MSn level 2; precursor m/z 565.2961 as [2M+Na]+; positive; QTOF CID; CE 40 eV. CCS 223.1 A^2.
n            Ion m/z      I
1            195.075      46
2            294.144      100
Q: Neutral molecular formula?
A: C12H21N3O4
Q: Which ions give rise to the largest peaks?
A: 294.144 C12H21N3NaO4+
Q: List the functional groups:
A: carboxylic acid, amide, urea, piperidine
Q: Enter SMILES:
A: CC(C)N(CC(=O)O)C(=O)C1CCCN(C(N)=O)C1
